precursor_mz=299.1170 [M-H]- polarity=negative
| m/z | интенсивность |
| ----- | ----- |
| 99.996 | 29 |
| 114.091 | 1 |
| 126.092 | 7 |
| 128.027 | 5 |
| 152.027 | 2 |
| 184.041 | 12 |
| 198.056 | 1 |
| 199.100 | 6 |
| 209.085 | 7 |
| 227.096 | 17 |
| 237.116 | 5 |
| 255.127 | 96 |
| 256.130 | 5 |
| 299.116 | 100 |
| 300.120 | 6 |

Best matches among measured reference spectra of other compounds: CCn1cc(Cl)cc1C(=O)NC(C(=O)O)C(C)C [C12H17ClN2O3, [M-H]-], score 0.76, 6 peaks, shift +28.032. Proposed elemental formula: C14H21ClN2O3. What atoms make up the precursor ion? C14H20ClN2O3-. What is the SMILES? C(C)n1cc(Cl)cc1C(=O)N(CC(=O)O)CC(C)(C)C. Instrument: Bruker timsTOF Pro 2. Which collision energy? 20 eV. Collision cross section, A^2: 173.3.
